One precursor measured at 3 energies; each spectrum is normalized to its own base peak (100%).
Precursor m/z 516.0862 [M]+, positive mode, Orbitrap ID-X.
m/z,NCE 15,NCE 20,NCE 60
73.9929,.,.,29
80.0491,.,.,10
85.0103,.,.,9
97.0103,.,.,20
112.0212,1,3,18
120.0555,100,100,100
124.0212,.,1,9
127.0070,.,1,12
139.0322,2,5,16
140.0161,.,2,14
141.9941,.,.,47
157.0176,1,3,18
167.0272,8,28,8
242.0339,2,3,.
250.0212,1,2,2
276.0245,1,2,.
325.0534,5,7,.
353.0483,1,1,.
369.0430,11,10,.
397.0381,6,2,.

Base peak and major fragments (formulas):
369.0430 C12H13N6O4S2+, 167.0272 C7H7N2OS+, 157.0176 C4H5N4OS+, 140.0161 C6H6NOS+, 127.0070 C3H3N4S+, 120.0555 C6H6N3+, 112.0212 C5H6NS+
Which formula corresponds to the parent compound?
C19H18N9O5S2+
Name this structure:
Cefozopran
Tentative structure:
CON=C(C(=O)NC1C(=O)N2C(C(=O)O)=C(C[n+]3ccn4ncccc43)CSC12)c1nsc(N)n1
